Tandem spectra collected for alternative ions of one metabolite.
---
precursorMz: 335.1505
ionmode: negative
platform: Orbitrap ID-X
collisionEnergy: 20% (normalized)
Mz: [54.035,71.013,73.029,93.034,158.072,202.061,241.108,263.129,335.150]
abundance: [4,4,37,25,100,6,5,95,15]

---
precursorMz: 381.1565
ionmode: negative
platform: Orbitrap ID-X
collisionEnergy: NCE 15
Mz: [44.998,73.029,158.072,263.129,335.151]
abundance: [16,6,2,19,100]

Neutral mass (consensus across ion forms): 336.1578 from 335.1505 as [M-H]-, 336.1583 from 381.1565 as [M+HCOO]-
{"formula": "C19H20N4O2", "fragments": "from the [M+HCOO]- precursor, 335.151 C19H19N4O2-, 73.029 C3H5O2-", "smiles": "C(=O)(NCc1cc(-c2ccncc2)nn1C)C(C)Oc1ccccc1"}
